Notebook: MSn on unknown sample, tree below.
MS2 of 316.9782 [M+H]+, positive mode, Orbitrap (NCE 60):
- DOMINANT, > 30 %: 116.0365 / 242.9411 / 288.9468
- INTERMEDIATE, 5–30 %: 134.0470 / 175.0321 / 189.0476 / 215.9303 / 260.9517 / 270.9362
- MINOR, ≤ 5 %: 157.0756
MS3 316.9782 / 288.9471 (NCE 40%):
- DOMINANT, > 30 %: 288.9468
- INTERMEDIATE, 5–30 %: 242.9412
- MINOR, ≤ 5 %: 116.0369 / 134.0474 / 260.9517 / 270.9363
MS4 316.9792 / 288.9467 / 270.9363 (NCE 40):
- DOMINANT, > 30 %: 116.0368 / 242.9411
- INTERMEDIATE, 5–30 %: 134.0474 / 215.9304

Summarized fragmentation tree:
C10H10IN2O2+, minus C2H4 gives C8H6IN2O2+, minus H2O gives C8H4IN2O+
FORMULA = C10H9IN2O2
SMILES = CCOC(=O)c1cccn2c(I)cnc12
